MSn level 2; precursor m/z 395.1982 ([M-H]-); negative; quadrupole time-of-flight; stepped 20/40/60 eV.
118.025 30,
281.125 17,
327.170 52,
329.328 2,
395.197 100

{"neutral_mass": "396.2049", "candidate_formulas": "C14H30FN6O4P (+1.2 ppm), C23H28N2O4 (+1.4 ppm), C18H34FO6P (-5.6 ppm), C18H26F2N6O2 (-7.7 ppm); 77 CHNOPSFCl formulas within 10 ppm", "formula": "C23H28N2O4", "smiles": "CCOC1CC(NC(=O)c2cccc(NC(=O)c3ccco3)c2)C12CCCCC2", "name": "N-[3-({3-ethoxyspiro[3.5]nonan-1-yl}carbamoyl)phenyl]furan-2-carboxamide"}
